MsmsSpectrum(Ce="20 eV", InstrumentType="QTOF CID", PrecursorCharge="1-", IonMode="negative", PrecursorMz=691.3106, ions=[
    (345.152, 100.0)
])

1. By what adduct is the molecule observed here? [2M-H]-
2. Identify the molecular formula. C18H20F2N4O
